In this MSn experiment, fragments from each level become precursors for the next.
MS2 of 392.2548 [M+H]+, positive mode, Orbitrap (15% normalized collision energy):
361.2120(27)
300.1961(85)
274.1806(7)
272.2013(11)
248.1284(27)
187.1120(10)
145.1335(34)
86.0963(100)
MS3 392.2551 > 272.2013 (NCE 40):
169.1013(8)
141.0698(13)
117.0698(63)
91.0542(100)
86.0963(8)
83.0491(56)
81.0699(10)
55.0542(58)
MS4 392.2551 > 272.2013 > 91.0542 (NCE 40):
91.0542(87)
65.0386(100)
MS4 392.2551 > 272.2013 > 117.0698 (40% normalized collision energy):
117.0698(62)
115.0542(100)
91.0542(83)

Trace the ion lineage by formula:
C21H34N3O4+ -(C3H8N2O3)-> C18H26NO+ -(C11H19NO)-> C7H7+
C21H34N3O4+ -(C3H8N2O3)-> C18H26NO+ -(C9H17NO)-> C9H9+
1. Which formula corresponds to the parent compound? C21H33N3O4
2. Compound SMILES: CNC(=O)C(NC(=O)C(CCCc1ccccc1)C(C)N(O)C=O)C(C)(C)C
